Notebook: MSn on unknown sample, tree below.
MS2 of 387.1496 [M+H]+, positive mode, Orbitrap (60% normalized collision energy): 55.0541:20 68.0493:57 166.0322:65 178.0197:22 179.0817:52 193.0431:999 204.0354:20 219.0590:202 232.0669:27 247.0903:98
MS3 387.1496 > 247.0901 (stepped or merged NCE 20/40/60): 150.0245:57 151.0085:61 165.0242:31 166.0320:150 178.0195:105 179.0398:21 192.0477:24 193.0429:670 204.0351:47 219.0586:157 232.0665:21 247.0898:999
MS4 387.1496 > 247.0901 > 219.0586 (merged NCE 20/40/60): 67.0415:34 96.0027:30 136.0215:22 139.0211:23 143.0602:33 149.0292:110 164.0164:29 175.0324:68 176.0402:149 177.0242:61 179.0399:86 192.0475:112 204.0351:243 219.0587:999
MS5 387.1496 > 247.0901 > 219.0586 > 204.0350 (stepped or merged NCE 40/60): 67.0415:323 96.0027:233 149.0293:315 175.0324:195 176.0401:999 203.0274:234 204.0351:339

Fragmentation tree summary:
C19H23N4O3S+ -(C6H8N2O2)-> C13H15N2OS+ -(C2H4)-> C11H11N2OS+ -(CH3)-> C10H8N2OS+
1. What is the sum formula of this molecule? C19H22N4O3S
2. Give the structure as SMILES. COc1ccc2sc(N3CCC(N4CC(=O)N(C5CC5)C4=O)CC3)nc2c1
